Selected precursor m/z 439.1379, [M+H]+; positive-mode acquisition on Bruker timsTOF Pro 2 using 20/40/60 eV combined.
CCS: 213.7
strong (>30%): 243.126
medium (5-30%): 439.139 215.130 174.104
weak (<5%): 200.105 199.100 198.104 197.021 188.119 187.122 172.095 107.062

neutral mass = 438.1297
formula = C21H22N6OS2
smiles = Cc1cc(C)nc(-n2nc(C)c(CC(=O)Nc3nc(-c4ccc(C)s4)cs3)c2C)n1
